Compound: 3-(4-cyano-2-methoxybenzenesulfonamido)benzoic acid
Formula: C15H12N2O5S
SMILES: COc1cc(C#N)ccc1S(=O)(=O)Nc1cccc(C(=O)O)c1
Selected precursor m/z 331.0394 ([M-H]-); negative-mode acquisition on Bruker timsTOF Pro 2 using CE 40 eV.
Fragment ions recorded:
Product m/z,Rel. Int.
92.051,146
102.036,116
132.033,66
133.018,475
136.041,147
207.057,526
208.065,999
272.026,206
